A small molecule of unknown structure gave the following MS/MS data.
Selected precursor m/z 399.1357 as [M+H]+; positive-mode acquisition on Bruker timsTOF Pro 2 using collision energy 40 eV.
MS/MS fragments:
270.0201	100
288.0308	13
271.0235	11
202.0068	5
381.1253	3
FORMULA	C19H21F3N2O2S
GROUPS	amide, alcohol, benzene ring, pyrrolidine, thiazole, trifluoromethyl
SMILES	CC(C)(O)C1CCN(C(=O)c2csc(Cc3cccc(C(F)(F)F)c3)n2)C1
